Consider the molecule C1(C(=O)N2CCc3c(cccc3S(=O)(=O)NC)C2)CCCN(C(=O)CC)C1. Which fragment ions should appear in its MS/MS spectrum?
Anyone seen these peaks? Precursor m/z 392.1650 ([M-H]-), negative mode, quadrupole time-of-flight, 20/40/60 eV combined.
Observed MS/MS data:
strong (>30%): 392.1654 [C19H26N3O4S-] 272.1775
medium (5-30%): 127.0874 [C6H11N2O-] 328.2034 243.1505 [C15H19N2O-] 336.1386 [C16H22N3O3S-]
weak (<5%): 183.1140 [C9H15N2O2-] 203.1189 [C12H15N2O-]
CCS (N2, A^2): 197.2
